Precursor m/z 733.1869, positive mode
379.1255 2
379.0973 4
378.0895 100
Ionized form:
[2M+Na]+
What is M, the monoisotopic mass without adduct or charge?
355.0991
Provide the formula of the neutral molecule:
C18H17N3O3S
Instrument:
Bruker timsTOF Pro 2
Which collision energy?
20 eV
CCS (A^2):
247.8
